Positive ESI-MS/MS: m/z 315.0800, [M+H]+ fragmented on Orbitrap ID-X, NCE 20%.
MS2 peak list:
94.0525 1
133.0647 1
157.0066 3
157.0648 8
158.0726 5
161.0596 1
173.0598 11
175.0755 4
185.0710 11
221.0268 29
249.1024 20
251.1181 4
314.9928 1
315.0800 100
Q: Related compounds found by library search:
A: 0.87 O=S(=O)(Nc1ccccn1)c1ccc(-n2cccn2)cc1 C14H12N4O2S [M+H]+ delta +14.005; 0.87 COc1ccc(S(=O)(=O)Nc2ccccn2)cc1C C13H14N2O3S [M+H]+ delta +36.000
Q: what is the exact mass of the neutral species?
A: 314.0725
Q: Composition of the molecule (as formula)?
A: C16H14N2O3S
Q: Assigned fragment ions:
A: 221.0268 C11H9O3S+; 158.0726 C11H10O+; 157.0648 C11H9O+
Q: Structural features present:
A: methoxy, sulfonamide, benzene ring, pyridine
Q: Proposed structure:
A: COc1ccc2cc(S(=O)(=O)Nc3ccccn3)ccc2c1
